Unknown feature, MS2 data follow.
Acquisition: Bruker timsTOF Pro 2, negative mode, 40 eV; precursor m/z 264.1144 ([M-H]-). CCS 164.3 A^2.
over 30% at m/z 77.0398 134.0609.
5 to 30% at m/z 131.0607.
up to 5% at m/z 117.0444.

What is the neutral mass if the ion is [M-H]-? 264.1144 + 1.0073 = 265.1217 Da.
Accurate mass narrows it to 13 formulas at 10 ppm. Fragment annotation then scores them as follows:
C16H15N3O +0.6 ppm, 100%
C13H16FN3O2 -3.7 ppm, 100%
C9H12FN9 +6.4 ppm, 100%
Same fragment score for C16H15N3O and C9H12FN9; reported formula C16H15N3O (error +0.6 ppm, RDBE 11).
So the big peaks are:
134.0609 C8H8NO-, loss of C8H6N2
131.0607 C8H7N2-, loss of C8H7NO
77.0398 C6H5-, loss of C10H9N3O
In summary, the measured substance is c1cccc(C(=O)N(C)Cc2nc3ccccc3[nH]2)c1, of composition C16H15N3O.
